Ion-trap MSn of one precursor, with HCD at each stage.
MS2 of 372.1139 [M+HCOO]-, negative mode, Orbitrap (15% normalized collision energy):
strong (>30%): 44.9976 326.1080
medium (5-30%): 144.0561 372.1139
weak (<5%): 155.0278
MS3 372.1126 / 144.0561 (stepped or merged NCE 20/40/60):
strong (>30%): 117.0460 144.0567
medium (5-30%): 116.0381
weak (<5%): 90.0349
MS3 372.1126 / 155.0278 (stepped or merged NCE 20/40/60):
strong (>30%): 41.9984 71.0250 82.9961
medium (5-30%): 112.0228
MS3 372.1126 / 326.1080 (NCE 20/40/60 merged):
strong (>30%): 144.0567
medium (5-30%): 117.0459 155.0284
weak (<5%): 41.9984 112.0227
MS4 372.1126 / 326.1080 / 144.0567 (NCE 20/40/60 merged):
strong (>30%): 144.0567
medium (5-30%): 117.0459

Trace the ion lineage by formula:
C17H18N5O3S-, minus C11H11N3O2 gives C6H7N2OS-
C17H18N5O3S-, minus CH2O2 gives C16H16N5OS-, minus C8H10N2OS gives C8H6N3-
Formula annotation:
C16H17N5OS
2D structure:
O=C(NCCn1cc(-c2ccncc2)cn1)NCc1cccs1
